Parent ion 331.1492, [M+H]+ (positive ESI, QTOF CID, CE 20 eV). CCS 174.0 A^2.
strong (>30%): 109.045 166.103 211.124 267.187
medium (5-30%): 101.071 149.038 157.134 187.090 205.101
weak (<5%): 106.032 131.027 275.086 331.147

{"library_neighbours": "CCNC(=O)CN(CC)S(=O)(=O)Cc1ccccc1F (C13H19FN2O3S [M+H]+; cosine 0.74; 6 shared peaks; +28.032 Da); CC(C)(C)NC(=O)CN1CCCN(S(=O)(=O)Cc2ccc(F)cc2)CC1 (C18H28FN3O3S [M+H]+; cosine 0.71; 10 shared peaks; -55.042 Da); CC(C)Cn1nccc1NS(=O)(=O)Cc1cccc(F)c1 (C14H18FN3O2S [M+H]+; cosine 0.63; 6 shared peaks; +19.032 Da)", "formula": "C15H23FN2O3S", "diagnostic_ions": "109.045 = fluorobenzyl", "smiles": "CCN(CC(=O)NC(C)(C)C)S(=O)(=O)Cc1cccc(F)c1"}
